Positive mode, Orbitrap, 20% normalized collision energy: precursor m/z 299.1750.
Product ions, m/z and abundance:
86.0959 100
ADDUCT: [M+H]+
NEUTRAL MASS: 298.1681
FORMULA: C18H22N2O2
PRECURSOR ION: C18H23N2O2+
DIAGNOSTIC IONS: 86.0959 = leucine/isoleucine immonium
SMILES: CC(C)CC(N)C(=O)Nc1ccc(Oc2ccccc2)cc1
